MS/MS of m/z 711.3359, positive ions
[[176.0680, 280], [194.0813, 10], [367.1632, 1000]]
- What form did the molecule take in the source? [2M+Na]+
- Write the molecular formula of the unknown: C19H24N2O4
- Formula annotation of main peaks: 367.1632 C19H24N2NaO4+, 176.0680 C8H11NNaO2+
- SMILES: O=C(O)C1CN(C(=O)CN2CCCCCC2=O)CC1c1ccccc1
- What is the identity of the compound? rac-(3R,4R)-1-[2-(2-oxoazepan-1-yl)acetyl]-4-phenylpyrrolidine-3-carboxylic acid
- MS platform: Bruker timsTOF Pro 2
- CE: 60 eV
- Collision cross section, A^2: 266.2
